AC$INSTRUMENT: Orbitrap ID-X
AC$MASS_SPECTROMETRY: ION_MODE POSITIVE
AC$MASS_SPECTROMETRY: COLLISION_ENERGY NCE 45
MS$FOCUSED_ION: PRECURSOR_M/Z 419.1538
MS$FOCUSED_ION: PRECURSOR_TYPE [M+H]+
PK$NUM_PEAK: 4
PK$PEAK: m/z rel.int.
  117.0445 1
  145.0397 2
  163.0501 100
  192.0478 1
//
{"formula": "C23H22N4O2S", "precursor_ion": "C23H23N4O2S+", "smiles": "COc1ccccc1-c1csc(C2CCN(C(=O)c3cn4ccccc4n3)CC2)n1"}
